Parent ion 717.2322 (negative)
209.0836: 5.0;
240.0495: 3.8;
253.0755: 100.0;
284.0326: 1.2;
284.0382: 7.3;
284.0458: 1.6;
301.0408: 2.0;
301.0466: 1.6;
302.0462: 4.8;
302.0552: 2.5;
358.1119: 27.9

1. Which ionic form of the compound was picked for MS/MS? [2M-H]-
2. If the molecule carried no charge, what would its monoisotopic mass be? 359.1191
3. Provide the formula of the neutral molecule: C19H21NO4S
4. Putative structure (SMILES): c1(NC(=O)c2ccc(C(=O)O)cc2)cccc(CS(=O)C(C)(C)C)c1
5. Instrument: Bruker timsTOF Pro 2
6. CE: 40 eV
7. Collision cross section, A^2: 279.6
